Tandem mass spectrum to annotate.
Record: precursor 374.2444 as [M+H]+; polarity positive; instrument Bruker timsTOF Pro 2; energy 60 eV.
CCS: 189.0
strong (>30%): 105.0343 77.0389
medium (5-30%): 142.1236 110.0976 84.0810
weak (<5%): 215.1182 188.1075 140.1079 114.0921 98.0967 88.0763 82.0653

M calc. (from [M+H]+): 374.2444 - 1.0073 = 373.2371 Da
Formula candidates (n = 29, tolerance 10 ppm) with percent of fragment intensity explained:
C21H31N3O3 +1.6 ppm, 100%
C19H28FN7 -5.1 ppm, 100%
C17H27N9O +8.8 ppm, 100%
Candidates C21H31N3O3 and C19H28FN7 share identical fragment coverage; final call C21H31N3O3 (+1.6 ppm, RDBE 8).
Fragments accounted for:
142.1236 C8H16NO+, loss of C13H16N2O2
110.0976 C7H12N+, loss of C14H20N2O3
105.0343 C7H5O+, loss of C14H27N3O2; benzoyl
88.0763 C4H10NO+, loss of C17H22N2O2
84.0810 C5H10N+, loss of C16H22N2O3; tetrahydropyridinium (piperidine type)
77.0389 C6H5+, loss of C15H27N3O3; phenyl
Explained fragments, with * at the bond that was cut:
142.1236 *C1CCN(CCOC)CC1
110.0976 *CCN1CCC(*)CC1
105.0343 *C(=O)c1ccccc1
77.0389 *c1ccccc1
Answer: C21H31N3O3, COCCN1CCC(NC(=O)C2CCCN(C(=O)c3ccccc3)C2)CC1
